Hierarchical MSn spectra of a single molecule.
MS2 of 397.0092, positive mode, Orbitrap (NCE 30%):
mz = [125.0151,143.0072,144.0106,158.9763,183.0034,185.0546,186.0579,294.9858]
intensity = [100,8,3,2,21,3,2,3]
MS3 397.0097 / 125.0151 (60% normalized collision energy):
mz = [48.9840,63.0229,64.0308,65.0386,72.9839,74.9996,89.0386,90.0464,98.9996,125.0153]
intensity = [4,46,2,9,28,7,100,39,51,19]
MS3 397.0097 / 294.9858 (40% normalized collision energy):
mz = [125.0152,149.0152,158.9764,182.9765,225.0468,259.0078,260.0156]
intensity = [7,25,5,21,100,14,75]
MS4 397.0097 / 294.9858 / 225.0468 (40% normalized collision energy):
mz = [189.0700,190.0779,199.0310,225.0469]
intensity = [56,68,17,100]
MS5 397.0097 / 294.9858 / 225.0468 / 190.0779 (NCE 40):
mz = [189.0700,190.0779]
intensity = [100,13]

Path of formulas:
C18H16Cl3N2S+, minus C11H10Cl2N2S gives C7H6Cl+
ADDUCT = [M+H]+
FORMULA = C18H15Cl3N2S
CLASS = Benzenoids > Benzene and substituted derivatives > Halobenzenes
SMILES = Clc1ccc(CSC(Cn2ccnc2)c2ccc(Cl)cc2Cl)cc1
